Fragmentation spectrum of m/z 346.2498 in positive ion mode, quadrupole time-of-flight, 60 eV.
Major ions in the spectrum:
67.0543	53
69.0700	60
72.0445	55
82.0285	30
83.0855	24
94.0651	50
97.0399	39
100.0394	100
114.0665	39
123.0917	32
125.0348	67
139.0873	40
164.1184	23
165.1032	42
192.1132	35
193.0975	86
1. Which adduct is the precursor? [M+H]+
2. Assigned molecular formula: C20H31N3O2
3. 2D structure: C(C1CC1)N(C(=O)CCc1nnc(C2CCCC2)o1)C1CCCCC1
